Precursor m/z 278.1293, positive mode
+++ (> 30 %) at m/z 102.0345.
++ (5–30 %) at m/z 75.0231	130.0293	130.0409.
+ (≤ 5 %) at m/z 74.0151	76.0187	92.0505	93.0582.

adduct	[M+H]+
formula	C17H15N3O
precursor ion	C17H16N3O+
smiles	N#Cc1cccc(C(=O)N(Cc2ccccn2)C2CC2)c1
instrument	Bruker timsTOF Pro 2
collision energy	60 eV
ccs	168.1
